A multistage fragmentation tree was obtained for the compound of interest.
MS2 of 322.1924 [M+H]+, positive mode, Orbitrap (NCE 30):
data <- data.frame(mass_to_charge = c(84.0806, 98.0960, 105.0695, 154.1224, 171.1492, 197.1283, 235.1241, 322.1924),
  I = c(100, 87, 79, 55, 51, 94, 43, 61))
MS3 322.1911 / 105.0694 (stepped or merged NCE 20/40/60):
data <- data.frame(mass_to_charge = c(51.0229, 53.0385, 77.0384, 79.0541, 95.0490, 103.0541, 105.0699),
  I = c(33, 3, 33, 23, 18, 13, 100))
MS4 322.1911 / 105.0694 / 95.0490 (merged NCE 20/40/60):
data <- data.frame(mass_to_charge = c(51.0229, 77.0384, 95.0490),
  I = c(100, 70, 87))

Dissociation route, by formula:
C17H25FN3O2+, minus C9H16FN3O2 gives C8H9+
Formula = C17H24FN3O2
Smiles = O=C(NCc1ccc(F)cc1)NCC1(N2CCOCC2)CCC1
